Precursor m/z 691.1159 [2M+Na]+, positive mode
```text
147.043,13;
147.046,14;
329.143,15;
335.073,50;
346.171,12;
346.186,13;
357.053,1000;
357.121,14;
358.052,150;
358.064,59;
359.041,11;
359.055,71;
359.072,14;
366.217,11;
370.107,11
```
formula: C15H14N2O5S
groups: amide; phenol; sulfonamide; benzene ring
name: N-(2-hydroxy-5-sulfamoylphenyl)-2,3-dihydro-1-benzofuran-5-carboxamide
smiles: NS(=O)(=O)c1ccc(O)c(NC(=O)c2ccc3c(c2)CCO3)c1
instrument: Bruker timsTOF Pro 2
collision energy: stepped 20/40/60 eV
ccs: 253.8
